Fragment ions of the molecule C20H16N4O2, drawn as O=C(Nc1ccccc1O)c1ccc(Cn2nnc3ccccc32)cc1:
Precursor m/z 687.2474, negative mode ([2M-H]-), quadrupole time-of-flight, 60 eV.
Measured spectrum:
strong (>30%): 118.041 [C6H4N3-] 343.120 [C20H15N4O2-]
medium (5-30%): 134.024 [C7H4NO2-] 196.078 [C13H10NO-]
CCS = 263.9
